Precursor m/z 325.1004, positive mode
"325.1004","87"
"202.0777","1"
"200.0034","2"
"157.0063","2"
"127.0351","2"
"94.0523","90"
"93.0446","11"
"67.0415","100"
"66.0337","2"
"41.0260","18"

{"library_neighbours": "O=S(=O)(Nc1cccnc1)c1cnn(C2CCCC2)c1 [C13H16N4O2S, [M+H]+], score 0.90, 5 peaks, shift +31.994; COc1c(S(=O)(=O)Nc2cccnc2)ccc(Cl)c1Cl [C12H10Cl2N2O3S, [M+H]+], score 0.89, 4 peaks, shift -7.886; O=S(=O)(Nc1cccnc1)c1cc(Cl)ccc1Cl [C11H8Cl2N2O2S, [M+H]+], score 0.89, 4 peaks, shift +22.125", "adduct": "[M+H]+", "candidate_formulas": "C18H16N2O2S (-0.4 ppm), C17H18ClFO3 (+0.8 ppm), C13H17ClN6S (+2.3 ppm); 37 CHNOPSFCl formulas within 5 ppm", "formula": "C18H16N2O2S", "rdbe": "12", "smiles": "Cc1ccc(-c2ccc(S(=O)(=O)Nc3cccnc3)cc2)cc1", "instrument": "Orbitrap ID-X, MSn scans merged into one pseudo-MS2", "collision_energy": "merged NCE 20/40/45/60"}
